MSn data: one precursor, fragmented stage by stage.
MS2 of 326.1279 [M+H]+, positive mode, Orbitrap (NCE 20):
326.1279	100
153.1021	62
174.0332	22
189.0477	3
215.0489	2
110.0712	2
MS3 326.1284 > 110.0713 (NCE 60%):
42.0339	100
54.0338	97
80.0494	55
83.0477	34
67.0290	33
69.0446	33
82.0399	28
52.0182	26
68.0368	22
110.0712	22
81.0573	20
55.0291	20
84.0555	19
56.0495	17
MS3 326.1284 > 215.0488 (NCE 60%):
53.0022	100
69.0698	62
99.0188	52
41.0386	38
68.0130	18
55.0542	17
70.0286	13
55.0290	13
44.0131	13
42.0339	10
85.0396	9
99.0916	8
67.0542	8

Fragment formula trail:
C13H20N5O3S+ -(C8H12N2O3S)-> C5H8N3+
C13H20N5O3S+ -(C5H9N3)-> C8H11N2O3S+
{"formula": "C13H19N5O3S", "smiles": "CCn1nccc1NS(=O)(=O)c1cnn2c1OCC(C)(C)C2"}
